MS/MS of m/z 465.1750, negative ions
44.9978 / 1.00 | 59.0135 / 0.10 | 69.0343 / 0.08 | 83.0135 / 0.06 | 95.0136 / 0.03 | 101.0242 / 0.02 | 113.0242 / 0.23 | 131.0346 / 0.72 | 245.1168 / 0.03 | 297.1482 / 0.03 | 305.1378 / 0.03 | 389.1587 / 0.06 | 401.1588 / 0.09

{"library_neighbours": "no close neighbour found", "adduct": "[M+HCOO]-", "neutral_mass": "420.1784", "candidate_formulas": "C17H28F4O7 (-0.8 ppm), C18H32N2O5S2 (+3.6 ppm), C22H28O8 (-3.9 ppm); 77 CHNOPSFCl formulas within 5 ppm", "formula": "C22H28O8", "class": "Lipids and lipid-like molecules / Prenol lipids", "np_class": "Terpenoids / Sesquiterpenoids / Germacrane sesquiterpenoids", "groups": "ester; lactone; alcohol", "smiles": "C=C1C(=O)OC2C=C(C)C(OC(C)=O)CC=C(C)CC(OC(=O)C(=CCO)CO)C12", "main_family": "Asteraceae", "instrument": "Orbitrap ID-X", "collision_energy": "merged NCE 15/20/60"}
